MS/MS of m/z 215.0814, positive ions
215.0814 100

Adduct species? [M+H]+. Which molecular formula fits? C12H10N2O2. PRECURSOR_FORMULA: C12H11N2O2+. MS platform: Orbitrap ID-X. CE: 20% (normalized).
